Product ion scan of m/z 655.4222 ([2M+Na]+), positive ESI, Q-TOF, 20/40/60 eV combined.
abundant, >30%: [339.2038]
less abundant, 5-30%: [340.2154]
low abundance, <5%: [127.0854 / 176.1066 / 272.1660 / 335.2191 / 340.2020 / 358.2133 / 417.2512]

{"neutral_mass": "316.2151", "precursor_ion": "C38H56N4NaO4+", "fragments": "339.2038 C19H28N2NaO2+", "formula": "C19H28N2O2", "rdbe": "7", "groups": "amide; benzene ring", "smiles": "CCCN(CC(=O)N(C)C)C(=O)Cc1ccc2c(c1)CCCC2"}
